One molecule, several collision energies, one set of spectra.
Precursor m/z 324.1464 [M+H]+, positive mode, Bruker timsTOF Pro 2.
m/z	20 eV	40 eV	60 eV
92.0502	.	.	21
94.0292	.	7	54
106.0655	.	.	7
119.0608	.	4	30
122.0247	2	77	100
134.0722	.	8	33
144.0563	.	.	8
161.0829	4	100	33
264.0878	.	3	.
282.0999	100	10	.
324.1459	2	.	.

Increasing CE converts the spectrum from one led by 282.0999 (C14H12N5O2+) to one led by 122.0247 (C6H4NO2+).
FORMULA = C17H17N5O2
SMILES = CC(C)Oc1ccc(C(=O)Nc2cccc(-c3nnc[nH]3)c2)cn1
NAME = 6-(propan-2-yloxy)-N-[3-(4H-1,2,4-triazol-3-yl)phenyl]pyridine-3-carboxamide
